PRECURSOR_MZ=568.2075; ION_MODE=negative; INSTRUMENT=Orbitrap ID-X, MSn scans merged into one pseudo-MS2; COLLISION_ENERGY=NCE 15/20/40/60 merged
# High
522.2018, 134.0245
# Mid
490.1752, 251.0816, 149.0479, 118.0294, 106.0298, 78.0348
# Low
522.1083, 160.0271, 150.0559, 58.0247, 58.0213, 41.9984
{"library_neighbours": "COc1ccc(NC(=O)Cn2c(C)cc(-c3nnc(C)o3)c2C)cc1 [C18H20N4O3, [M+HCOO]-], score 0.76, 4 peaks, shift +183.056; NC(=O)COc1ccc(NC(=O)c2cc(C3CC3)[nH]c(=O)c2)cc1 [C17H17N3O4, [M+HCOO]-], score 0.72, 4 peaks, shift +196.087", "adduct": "[M+HCOO]-", "neutral_mass": "523.2107", "candidate_formulas": "C31H29N3O5 (-2.7 ppm), C16H38N5O10PS (+3.1 ppm), C32H33N3S2 (-4.4 ppm), C17H31FN9O7P (+4.8 ppm); 168 CHNOPSFCl formulas within 5 ppm", "formula": "C31H29N3O5", "precursor_ion": "C32H30N3O7-", "class": "Organoheterocyclic compounds > Diazanaphthalenes > Benzodiazines", "smiles": "COc1ccc(C2Nc3cccc(O)c3C(=O)N2Cc2ccccc2)cc1COc1ccc(NC(C)=O)cc1"}
